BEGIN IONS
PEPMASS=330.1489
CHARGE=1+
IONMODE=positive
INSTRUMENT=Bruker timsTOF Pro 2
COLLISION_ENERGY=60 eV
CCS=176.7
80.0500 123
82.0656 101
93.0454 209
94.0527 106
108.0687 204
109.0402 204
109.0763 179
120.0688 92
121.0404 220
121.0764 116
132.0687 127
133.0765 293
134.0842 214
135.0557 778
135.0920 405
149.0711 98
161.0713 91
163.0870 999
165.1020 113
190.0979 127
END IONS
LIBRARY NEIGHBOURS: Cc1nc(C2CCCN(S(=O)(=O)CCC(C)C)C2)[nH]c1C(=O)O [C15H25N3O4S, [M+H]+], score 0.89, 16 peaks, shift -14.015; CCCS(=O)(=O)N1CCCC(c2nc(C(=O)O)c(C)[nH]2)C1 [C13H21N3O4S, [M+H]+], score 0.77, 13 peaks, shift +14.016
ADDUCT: [M+H]+
CANDIDATE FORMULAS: C14H20F5NO2 (+0.6 ppm), C14H23N3O4S (+2.1 ppm), C15H16FN7O (+4.8 ppm); 47 CHNOPSFCl formulas within 10 ppm
FORMULA: C14H23N3O4S
GROUPS: carboxylic acid; sulfonamide; piperidine; imidazole
SMILES: Cc1nc(C2CCCN(S(=O)(=O)CC(C)C)C2)[nH]c1C(=O)O
NAME: 4-methyl-2-[1-(2-methylpropanesulfonyl)piperidin-3-yl]-1H-imidazole-5-carboxylic acid
